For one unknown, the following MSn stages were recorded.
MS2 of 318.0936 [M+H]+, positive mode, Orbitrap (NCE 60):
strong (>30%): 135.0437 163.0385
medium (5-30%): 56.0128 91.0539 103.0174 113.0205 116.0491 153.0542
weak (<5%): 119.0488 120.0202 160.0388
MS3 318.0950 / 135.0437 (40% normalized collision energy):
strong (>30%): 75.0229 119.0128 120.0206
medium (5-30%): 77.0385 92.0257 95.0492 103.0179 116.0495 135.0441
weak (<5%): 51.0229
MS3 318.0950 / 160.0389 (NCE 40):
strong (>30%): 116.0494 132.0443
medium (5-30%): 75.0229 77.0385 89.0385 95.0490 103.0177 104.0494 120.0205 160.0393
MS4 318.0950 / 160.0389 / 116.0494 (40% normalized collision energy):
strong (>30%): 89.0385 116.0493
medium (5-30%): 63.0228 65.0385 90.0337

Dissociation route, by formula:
C14H15F3NO4+, minus C6H8F3NO2 gives C8H7O2+
C14H15F3NO4+, minus C5H9F3O2 gives C9H6NO2+, minus CO2 gives C8H6N+
Provide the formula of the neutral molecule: C14H14F3NO4
Inferred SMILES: c1cc(C(=O)OC)ccc1C(=O)N1CC(OCC(F)(F)F)C1
Name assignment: methyl 4-[3-(2,2,2-trifluoroethoxy)azetidine-1-carbonyl]benzoate
